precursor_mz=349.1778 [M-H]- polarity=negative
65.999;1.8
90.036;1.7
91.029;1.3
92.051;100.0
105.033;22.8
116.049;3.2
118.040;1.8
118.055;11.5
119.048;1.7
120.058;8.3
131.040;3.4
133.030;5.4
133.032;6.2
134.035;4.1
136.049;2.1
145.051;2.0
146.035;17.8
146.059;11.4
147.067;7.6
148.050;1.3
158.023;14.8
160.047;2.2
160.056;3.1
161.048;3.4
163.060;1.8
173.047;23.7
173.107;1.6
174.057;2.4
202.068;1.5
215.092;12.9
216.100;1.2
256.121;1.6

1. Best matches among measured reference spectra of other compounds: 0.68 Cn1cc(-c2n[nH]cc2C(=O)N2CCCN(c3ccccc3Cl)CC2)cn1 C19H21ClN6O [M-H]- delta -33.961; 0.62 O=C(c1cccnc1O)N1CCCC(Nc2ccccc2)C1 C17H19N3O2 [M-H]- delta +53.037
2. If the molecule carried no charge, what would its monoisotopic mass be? 350.1855
3. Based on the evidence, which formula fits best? C19H22N6O
4. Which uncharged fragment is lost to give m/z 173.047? C11H16N2
5. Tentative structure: n1(C)cc(-c2n[nH]cc2C(=O)N2CCCC(Nc3ccccc3)C2)cn1
6. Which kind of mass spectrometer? Bruker timsTOF Pro 2
7. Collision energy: 60 eV
8. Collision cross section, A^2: 188.8
